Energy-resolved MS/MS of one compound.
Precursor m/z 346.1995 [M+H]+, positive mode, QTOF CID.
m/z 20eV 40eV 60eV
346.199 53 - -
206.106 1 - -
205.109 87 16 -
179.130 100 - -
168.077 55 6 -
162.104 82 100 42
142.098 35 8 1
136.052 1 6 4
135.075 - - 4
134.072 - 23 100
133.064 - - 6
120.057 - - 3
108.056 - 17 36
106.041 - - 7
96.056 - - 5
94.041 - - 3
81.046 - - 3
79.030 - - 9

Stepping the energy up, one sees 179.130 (C9H15N4+) lose its lead to 134.072 (C7H8N3+).
Proposed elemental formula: C16H23N7O2
Enter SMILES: COCCn1cc(NC(=O)NC2CCCN(c3ncccn3)C2)cn1
Compound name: 3-[1-(2-methoxyethyl)-1H-pyrazol-4-yl]-1-[1-(pyrimidin-2-yl)piperidin-3-yl]urea
